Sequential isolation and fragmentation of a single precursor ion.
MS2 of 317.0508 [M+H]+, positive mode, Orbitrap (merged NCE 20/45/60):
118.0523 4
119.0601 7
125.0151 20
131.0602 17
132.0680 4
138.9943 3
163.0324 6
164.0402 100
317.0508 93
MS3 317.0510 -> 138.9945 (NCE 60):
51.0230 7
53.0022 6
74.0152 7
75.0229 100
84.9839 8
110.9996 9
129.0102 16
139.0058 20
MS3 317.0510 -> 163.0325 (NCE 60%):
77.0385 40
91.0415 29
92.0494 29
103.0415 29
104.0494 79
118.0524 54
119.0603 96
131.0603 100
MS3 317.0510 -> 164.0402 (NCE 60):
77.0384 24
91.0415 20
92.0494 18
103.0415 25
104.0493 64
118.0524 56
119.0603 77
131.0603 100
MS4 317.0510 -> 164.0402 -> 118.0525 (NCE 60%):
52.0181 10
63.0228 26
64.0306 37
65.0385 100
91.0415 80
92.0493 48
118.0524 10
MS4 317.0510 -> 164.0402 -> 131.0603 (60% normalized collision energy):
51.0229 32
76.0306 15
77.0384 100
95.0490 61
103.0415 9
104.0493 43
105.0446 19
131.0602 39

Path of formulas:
C16H14ClN2OS+ -(C9H10N2S)-> C7H4ClO+
C16H14ClN2OS+ -(C8H7ClO)-> C8H7N2S+
C16H14ClN2OS+ -(C8H6ClO)-> C8H8N2S+ -(CH2S)-> C7H6N2+
C16H14ClN2OS+ -(C8H6ClO)-> C8H8N2S+ -(HS)-> C8H7N2+
From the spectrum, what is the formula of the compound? C16H13ClN2OS. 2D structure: c1cccc2c1nc(SCC(=O)c1ccc(Cl)cc1)n2C. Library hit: 1-(4-chlorophenyl)-2-[(1-methyl-1H-benzimidazol-2-yl)sulfanyl]ethanone.
